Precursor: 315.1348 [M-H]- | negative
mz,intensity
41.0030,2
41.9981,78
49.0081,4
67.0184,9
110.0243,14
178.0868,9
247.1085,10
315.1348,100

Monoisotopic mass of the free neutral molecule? 316.1423
So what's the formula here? C17H20N2O4
Note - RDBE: 9
Functional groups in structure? amide, benzene ring, furan
Give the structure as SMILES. CCCOc1cccc(C(=O)NCCNC(=O)c2ccco2)c1
MS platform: Orbitrap ID-X, MSn scans merged into one pseudo-MS2
CE: merged NCE 20/30/40/60
